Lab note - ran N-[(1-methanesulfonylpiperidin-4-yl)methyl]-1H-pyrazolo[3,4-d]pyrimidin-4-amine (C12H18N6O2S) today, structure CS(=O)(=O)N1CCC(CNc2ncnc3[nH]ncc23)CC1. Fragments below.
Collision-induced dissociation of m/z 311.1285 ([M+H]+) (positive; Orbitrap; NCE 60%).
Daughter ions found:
69.0695, 43
96.0804, 31
97.0882, 25
98.0960, 100
122.0266, 21
136.0614, 88
148.0613, 19
176.0737, 40
